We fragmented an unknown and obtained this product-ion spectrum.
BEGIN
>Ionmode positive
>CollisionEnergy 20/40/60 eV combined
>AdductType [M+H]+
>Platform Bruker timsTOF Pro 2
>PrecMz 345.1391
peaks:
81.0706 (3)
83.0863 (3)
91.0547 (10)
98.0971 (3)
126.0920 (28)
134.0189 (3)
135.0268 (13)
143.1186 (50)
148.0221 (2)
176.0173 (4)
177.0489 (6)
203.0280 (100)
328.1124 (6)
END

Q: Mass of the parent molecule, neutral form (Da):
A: 344.1307
Q: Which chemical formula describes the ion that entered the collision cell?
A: C17H21N4O2S+
Q: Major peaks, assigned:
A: 328.1124 C17H18N3O2S+; 203.0280 C10H7N2OS+; 177.0489 C9H9N2S+; 143.1186 C7H15N2O+; 126.0920 C7H12NO+; 98.0971 C6H12N+; 91.0547 C7H7+; 81.0706 C6H9+
Q: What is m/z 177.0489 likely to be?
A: C9H9N2S+
Q: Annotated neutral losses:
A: H3N (ammonia) to 328.1124
Q: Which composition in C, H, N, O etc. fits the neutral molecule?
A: C17H20N4O2S
Q: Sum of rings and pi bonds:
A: 10
Q: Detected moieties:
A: amide; urea; benzene ring; thiazole
Q: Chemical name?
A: 2-{[(4-phenyl-1,3-thiazol-2-yl)carbamoyl]amino}cyclohexane-1-carboxamide
Q: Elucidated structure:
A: C1CCC(C(N)=O)C(NC(=O)Nc2nc(-c3ccccc3)cs2)C1
